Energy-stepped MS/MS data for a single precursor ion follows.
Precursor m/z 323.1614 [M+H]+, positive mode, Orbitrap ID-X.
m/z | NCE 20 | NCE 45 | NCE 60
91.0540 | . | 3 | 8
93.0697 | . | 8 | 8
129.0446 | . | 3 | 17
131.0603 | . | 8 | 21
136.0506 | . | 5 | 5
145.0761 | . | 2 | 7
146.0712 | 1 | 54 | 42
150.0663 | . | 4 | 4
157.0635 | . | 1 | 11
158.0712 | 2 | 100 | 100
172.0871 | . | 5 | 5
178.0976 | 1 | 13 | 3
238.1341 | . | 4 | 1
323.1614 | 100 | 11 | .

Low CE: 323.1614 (C17H19N6O+) most intense. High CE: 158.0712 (C9H8N3+) most intense.
- Main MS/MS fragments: 178.0976 C9H12N3O+, 158.0712 C9H8N3+, 157.0635 C9H7N3+, 146.0712 C8H8N3+, 131.0603 C8H7N2+, 129.0446 C8H5N2+
- What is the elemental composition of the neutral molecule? C17H18N6O
- Compound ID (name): 3-[3-cyclopropyl-1-(quinazolin-4-yl)pyrrolidin-2-yl]-4,5-dihydro-1H-1,2,4-triazol-5-one
- Translate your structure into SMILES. O=c1[nH]nc(C2C(C3CC3)CCN2c2ncnc3ccccc23)[nH]1
